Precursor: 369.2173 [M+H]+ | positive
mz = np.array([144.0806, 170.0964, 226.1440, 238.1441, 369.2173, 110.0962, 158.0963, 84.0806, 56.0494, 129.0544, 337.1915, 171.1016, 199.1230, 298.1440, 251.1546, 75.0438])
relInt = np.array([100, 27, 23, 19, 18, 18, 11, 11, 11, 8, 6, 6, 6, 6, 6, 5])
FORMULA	C22H28N2O3
PRECURSOR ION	C22H29N2O3+
CLASS	Corynanthean-type alkaloids
NP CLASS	Alkaloids; Tryptophan alkaloids
NAME	Hirsutine
SMILES	CCC1CN2CCc3c([nH]c4ccccc34)C2CC1C(=COC)C(=O)OC
MAIN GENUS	Uncaria
INSTRUMENT	Orbitrap ID-X
COLLISION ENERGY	45% (normalized)
